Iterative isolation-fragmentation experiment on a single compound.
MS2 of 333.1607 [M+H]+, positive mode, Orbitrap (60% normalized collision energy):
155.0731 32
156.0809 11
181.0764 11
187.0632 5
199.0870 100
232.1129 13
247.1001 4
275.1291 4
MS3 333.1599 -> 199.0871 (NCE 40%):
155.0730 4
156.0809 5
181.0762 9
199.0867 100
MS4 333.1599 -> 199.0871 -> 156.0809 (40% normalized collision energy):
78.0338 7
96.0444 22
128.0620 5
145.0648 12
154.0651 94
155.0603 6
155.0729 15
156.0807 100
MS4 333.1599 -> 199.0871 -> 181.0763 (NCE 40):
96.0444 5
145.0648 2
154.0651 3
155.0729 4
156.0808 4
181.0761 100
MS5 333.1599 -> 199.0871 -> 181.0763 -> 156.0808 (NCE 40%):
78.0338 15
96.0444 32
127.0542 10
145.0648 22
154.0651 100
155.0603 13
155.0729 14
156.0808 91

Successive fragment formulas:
C21H21N2O2+ -(C9H10O)-> C12H11N2O+ -(CHNO)-> C11H10N+
C21H21N2O2+ -(C9H10O)-> C12H11N2O+ -(H2O)-> C12H9N2+
{"formula": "C21H20N2O2", "smiles": "COc1cccc(C(C)NC(=O)c2ccc(-c3ccncc3)cc2)c1", "name": "ROCK inhibitor-2"}
